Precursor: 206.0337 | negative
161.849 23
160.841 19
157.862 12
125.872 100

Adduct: [M+Cl]-
Candidate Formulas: C6H9N3O3 (-0.5 ppm), C4H11F2N3S (+0.7 ppm)
Formula: C6H9N3O3
Precursor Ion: C6H9ClN3O3-
Instrument: Orbitrap ID-X
Collision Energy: 20% (normalized)
